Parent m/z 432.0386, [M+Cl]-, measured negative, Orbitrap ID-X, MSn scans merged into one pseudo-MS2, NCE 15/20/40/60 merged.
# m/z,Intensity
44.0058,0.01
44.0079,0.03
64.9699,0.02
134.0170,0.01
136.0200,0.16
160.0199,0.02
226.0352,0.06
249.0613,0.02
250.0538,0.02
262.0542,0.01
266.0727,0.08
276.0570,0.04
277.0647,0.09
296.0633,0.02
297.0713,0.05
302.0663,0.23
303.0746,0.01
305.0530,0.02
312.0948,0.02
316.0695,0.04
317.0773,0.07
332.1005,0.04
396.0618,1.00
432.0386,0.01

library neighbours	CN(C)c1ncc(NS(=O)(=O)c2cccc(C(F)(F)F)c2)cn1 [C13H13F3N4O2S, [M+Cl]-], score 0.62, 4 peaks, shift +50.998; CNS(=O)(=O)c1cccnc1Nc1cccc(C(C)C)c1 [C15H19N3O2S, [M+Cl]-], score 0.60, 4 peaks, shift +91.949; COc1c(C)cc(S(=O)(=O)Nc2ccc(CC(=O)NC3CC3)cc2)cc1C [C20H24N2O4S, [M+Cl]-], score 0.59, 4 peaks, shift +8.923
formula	C17H14F3N3O3S
fragments	396.0618 C17H13F3N3O3S-
neutral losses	ClH (hydrogen chloride) to 396.0618
class	Organoheterocyclic compounds > Azoles > Pyrazoles
smiles	COc1ccc(-c2cc(C(F)F)nn2-c2ccc(S(N)(=O)=O)cc2)cc1F
name	Deracoxib
